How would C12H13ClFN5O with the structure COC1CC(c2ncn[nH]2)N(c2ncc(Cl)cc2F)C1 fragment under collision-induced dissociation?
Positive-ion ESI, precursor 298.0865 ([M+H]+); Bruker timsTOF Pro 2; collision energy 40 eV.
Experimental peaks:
mass_to_charge:171.0126 h:100.0 ion:C7H5ClFN2+, mass_to_charge:120.0562 h:53.3, mass_to_charge:197.0282 h:44.3 ion:C9H7ClFN2+, mass_to_charge:129.9859 h:21.8 ion:C5H2ClFN+, mass_to_charge:203.0388 h:18.3 ion:C8H9ClFN2O+, mass_to_charge:147.0123 h:7.2 ion:C5H5ClFN2+, mass_to_charge:136.0435 h:5.6 ion:C7H5FN2+, mass_to_charge:78.0342 h:4.6 ion:C5H4N+, mass_to_charge:162.0598 h:4.3, mass_to_charge:229.0557 h:3.9 ion:C10H11ClFN2O+, mass_to_charge:70.0403 h:3.9 ion:C2H4N3+, mass_to_charge:112.0434 h:2.4 ion:C5H5FN2+
Ion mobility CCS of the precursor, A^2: 160.3
